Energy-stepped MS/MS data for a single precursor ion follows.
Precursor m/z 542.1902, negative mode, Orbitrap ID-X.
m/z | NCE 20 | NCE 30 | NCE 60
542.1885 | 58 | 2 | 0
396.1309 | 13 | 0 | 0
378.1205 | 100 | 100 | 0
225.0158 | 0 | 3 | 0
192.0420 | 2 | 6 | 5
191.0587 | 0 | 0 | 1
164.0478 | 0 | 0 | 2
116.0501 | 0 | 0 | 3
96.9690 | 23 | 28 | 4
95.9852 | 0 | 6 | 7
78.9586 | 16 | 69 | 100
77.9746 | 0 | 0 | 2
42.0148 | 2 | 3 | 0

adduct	[M-H]-
fragments	96.9690 H2O4P-; 78.9586 O3P-
formula	C23H34N3O10P
class	Carboxylic acids and derivatives / Amino acids, peptides, and analogues
np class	Amino acids and Peptides / Small peptides
smiles	CC(C)CC(NP(=O)(O)OC1OC(C)C(O)C(O)C1O)C(=O)NC(Cc1c[nH]c2ccccc12)C(=O)O
name	phosphoramidon
